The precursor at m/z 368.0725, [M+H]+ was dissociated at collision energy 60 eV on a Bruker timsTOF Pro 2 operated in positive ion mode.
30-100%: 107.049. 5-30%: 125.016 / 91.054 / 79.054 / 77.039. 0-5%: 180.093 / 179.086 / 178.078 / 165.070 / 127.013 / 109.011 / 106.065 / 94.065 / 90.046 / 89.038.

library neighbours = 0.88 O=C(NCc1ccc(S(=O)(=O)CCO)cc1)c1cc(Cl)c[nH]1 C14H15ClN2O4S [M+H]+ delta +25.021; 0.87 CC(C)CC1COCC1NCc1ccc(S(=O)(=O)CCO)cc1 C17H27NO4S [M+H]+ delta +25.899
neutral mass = 367.0645
candidate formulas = C13H19FNO6PS (-0.7 ppm), C12H15F2N3O6S (+0.7 ppm), C17H18ClNO4S (+2.0 ppm), C15H9N7O5 (-3.5 ppm), C12H22Cl2F2NO3P (-8.2 ppm); 138 CHNOPSFCl formulas within 10 ppm
formula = C17H18ClNO4S
fragments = 125.016 C7H6Cl+; 91.054 C7H7+; 77.039 C6H5+
diagnostic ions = 125.016 = chlorobenzyl, 91.054 = benzyl/tropylium, 77.039 = phenyl
smiles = O=C(Cc1ccccc1Cl)NCc1ccc(S(=O)(=O)CCO)cc1
